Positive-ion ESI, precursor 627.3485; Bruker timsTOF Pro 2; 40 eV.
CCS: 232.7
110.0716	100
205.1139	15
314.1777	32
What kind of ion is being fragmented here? [2M+H]+. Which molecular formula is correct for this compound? C17H20FN5. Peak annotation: 314.1777 C17H21FN5+, 205.1139 C12H14FN2+, 110.0716 C5H8N3+. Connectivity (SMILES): CC(C)C(NCc1cc(C#N)ccc1F)c1nnc2n1CCC2.
